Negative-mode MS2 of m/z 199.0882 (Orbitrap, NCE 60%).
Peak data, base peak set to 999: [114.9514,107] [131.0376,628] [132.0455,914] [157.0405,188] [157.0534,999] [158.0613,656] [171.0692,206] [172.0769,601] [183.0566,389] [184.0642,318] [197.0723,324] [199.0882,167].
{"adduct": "[M-H]-", "precursor_ion": "C12H11N2O-", "neutral_losses": "CH3 (a methyl radical) to 184.0642; CHN (hydrogen cyanide) to 172.0769; C2H3N (acetonitrile) to 158.0613", "formula": "C12H12N2O", "rdbe": "8", "np_class": "Alkaloids; Tryptophan alkaloids; Carboline alkaloids", "groups": "phenol; benzene ring; indole", "smiles": "CC1=NCCc2c1[nH]c1cc(O)ccc21", "name": "harmalol"}
